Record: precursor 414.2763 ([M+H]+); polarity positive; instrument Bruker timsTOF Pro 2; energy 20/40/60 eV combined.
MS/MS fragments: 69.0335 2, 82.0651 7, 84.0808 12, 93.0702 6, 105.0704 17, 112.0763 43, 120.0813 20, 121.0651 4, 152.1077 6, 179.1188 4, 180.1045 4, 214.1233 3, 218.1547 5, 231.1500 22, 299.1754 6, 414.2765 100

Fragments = 299.1754 C18H23N2O2+; 231.1500 C14H19N2O+; 152.1077 C9H14NO+; 120.0813 C8H10N+; 112.0763 C6H10NO+; 105.0704 C8H9+; 84.0808 C5H10N+; 82.0651 C5H8N+
Formula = C24H35N3O3
Smiles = CC1CN(Cc2ccccc2CNC(=O)C2CCN(C(=O)C3CC3)CC2)CC(C)O1
